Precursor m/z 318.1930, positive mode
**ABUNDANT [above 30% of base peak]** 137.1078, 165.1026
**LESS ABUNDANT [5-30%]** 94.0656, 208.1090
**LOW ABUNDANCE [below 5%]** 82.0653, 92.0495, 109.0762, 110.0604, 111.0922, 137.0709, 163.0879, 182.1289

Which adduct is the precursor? [M+H]+
Elemental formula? C16H23N5O2
PRECURSOR_FORMULA: C16H24N5O2+
Top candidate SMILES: CCc1n[nH]c(=O)c(CNC(=O)NCCn2cccc2)c1CC
Instrument: Bruker timsTOF Pro 2
Which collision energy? 40 eV
Collision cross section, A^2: 171.1
